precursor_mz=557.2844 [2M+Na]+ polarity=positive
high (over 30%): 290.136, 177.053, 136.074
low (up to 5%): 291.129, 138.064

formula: C14H21NO4
fragments: 290.136 C14H21NNaO4+, 136.074 C6H11NNaO+
smiles: CCc1cc(C)c(C(=O)N(CC)CC(C)C(=O)O)o1
instrument: Bruker timsTOF Pro 2
collision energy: 60 eV
ccs: 229.9
